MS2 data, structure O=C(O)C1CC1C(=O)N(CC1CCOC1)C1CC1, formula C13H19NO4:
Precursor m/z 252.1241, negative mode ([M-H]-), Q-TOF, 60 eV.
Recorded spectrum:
{"peakList": [[84.046,100,"C4H6NO-"],[107.038,8,"C6H5NO-"],[67.020,6,"C4H3O-"],[83.051,5,"C5H7O-"],[106.068,5,"C7H8N-"],[111.084,5,"C7H11O-"],[120.043,4],[94.029,4]]}
